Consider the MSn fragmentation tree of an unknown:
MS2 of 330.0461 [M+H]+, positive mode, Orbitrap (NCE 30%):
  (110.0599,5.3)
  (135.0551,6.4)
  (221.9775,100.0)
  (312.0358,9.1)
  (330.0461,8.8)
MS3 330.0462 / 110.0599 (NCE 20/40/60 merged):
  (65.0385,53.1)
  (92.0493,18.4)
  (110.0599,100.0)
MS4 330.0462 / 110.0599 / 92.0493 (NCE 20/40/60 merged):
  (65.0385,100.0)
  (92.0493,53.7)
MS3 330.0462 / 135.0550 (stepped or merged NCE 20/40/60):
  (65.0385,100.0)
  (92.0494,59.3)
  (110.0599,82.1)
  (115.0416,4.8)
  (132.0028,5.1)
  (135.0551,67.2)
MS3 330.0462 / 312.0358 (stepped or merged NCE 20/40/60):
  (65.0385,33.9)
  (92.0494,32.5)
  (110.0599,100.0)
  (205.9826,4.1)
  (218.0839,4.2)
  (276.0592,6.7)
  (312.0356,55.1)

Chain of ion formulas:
C16H13ClN3OS+, minus C9H6ClNS gives C7H7N2O+
C16H13ClN3OS+, minus H2O gives C16H11ClN3S+
Formula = C16H12ClN3OS
Smiles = O=C(NCc1ccccn1)c1sc(Cl)nc1-c1ccccc1
